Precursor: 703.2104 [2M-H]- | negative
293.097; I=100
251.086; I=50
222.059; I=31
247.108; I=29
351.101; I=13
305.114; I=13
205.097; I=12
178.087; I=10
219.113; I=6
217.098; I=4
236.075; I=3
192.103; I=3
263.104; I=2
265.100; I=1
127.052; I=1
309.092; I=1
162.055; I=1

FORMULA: C16H20N2O5S
PRECURSOR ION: C32H39N4O10S2-
GROUPS: carboxylic acid, amide, thioether, benzene ring
SMILES: CC(=O)N1CSCC1C(=O)NCCc1ccc(OCC(=O)O)cc1
INSTRUMENT: Bruker timsTOF Pro 2
COLLISION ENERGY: 60 eV
CCS: 255.6
